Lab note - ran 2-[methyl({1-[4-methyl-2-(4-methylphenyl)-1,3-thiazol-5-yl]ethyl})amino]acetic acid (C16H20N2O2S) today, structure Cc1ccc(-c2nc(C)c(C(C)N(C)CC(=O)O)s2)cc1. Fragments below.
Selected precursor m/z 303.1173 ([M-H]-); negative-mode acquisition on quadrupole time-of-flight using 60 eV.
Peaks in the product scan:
m/z 214.0693 [4] / 214.0664 [6] / 200.0538 [29] / 70.9969 [100].
